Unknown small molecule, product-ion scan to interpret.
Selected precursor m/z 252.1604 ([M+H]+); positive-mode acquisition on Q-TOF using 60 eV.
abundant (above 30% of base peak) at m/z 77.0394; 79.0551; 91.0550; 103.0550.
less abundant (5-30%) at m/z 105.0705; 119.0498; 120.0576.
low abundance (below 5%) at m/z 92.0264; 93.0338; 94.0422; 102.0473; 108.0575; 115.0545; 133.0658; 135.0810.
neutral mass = 251.1521
precursor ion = C14H22NO3+
fragments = 103.0550 C8H7+, 91.0550 C7H7+, 77.0394 C6H5+
diagnostic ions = 91.0550 = benzyl/tropylium, 77.0394 = phenyl
formula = C14H21NO3
rdbe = 5
groups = carboxylic acid; methoxy; tertiary amine; benzene ring
smiles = CCCN(CCc1ccc(OC)cc1)CC(=O)O
